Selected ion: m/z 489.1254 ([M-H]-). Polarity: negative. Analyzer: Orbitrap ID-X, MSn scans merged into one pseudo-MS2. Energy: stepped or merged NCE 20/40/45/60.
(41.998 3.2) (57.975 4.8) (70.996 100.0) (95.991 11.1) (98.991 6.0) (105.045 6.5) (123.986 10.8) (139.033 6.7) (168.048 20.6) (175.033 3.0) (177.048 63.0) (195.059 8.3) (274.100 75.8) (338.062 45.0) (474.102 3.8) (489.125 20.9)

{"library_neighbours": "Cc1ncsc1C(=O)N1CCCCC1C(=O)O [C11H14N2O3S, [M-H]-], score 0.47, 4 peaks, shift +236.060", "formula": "C22H26N4O5S2", "precursor_ion": "C22H25N4O5S2-", "class": "Sulfanilides", "smiles": "COc1ccc(NS(=O)(=O)c2cc(-c3nc(C)c(C(=O)N4CCCC4)s3)n(C)c2)c(OC)c1"}
